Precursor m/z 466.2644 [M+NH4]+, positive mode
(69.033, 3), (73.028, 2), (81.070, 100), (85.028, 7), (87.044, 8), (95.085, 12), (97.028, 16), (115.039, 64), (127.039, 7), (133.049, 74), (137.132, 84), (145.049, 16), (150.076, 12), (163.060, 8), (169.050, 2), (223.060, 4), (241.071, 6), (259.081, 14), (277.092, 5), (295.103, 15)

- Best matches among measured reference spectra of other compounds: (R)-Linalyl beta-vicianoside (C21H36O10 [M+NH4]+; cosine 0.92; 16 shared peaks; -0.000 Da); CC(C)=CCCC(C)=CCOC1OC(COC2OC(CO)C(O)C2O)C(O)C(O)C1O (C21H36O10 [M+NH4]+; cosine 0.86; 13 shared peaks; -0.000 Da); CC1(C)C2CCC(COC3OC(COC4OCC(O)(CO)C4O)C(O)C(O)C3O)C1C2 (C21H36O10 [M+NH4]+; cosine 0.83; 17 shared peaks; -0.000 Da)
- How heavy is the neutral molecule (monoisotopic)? 448.2308
- Best-fit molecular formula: C21H36O10
- What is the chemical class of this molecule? Terpene glycosides
- Which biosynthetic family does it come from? Terpenoids; Monoterpenoids
- Contained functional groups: alcohol; glycoside; prenyl
- Output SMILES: CC(C)=CCCC(C)=CCOC1OC(COC2OCC(O)(CO)C2O)C(O)C(O)C1O
- Exam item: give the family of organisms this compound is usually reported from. Hypoxidaceae
- Which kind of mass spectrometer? Orbitrap ID-X
- Collision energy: 20% (normalized)
